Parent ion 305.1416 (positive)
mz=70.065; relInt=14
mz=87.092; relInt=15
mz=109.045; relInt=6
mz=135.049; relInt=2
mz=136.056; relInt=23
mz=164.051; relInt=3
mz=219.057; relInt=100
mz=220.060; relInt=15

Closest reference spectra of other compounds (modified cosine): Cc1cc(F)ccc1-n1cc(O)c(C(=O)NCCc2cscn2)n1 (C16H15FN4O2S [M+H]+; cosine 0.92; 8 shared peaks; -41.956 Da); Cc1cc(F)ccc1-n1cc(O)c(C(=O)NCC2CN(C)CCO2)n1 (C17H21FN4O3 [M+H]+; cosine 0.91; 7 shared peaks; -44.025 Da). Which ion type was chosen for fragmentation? [M+H]+. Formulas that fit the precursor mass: C8H17FN10S (+0.3 ppm), C10H20F4N4S (-0.5 ppm), C16H21N2O2P (+0.9 ppm), C15H17FN4O2 (+2.5 ppm), C11H23ClF2N2O3 (-7.2 ppm); 33 CHNOPSFCl formulas within 10 ppm. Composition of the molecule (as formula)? C15H17FN4O2. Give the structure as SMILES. Cc1cc(F)ccc1-n1cc(O)c(C(=O)N2CCC(N)C2)n1. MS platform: Bruker timsTOF Pro 2. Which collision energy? 40 eV. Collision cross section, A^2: 172.1.
